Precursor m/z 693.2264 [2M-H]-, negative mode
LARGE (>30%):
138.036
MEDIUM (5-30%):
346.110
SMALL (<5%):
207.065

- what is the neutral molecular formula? C18H18FNO5
- Determine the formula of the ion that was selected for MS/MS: C36H35F2N2O10-
- For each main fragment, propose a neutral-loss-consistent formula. 346.110 C18H17FNO5-; 138.036 C7H5FNO-
- What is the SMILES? O=C(NC(CC(=O)O)c1ccc(OC)c(OC)c1)c1cccc(F)c1
- MS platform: Bruker timsTOF Pro 2
- Which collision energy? 60 eV
- CCS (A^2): 252.2
